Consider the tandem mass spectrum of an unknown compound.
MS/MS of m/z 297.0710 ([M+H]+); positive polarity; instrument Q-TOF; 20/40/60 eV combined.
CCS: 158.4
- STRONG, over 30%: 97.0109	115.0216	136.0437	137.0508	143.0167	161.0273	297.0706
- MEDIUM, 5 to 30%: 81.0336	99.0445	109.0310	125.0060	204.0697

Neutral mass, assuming [M+H]+: 297.0710 - 1.0073 = 296.0637 Da.
Note: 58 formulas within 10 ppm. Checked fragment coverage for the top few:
C10H14F2N2O4S -1.7 ppm, 100%
C13H13FN2O3S +2.1 ppm, 100%
C10H11F3N2O5 +5.8 ppm, 100%
Fragment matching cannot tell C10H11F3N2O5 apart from C13H13FN2O3S; the correct formula is C13H13FN2O3S (+2.1 ppm, RDBE 8).
Formulas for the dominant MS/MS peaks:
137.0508 C7H6FN2+, loss of C6H8O3S
115.0216 C5H7OS+, loss of C8H7FN2O2
109.0310 C3H9O2S+, loss of C10H5FN2O
97.0109 C5H5S+, loss of C8H9FN2O3
Fragments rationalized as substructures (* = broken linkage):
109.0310 *CCCS(*)(=O)=O
Compound: n1c(-c2ccccc2F)noc1CC1CCCS1(=O)=O; Formula: C13H13FN2O3S
